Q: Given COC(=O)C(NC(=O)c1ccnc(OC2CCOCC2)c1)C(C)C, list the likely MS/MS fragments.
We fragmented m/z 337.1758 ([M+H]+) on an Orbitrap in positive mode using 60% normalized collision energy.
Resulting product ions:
mzs: [122.0235, 193.0972, 165.1022, 94.0286, 67.0540, 119.0853, 124.0756, 43.0178, 57.0697, 55.0541, 175.0867]
intensities: [1000, 647, 300, 162, 133, 92, 86, 73, 67, 55, 50]
ann: ["C6H4NO2+", "C10H13N2O2+", "C9H13N2O+", "C5H4NO+", "C5H7+", null, "C7H10NO+", "C2H3O+", "C4H9+", "C4H7+", "C10H11N2O+"]
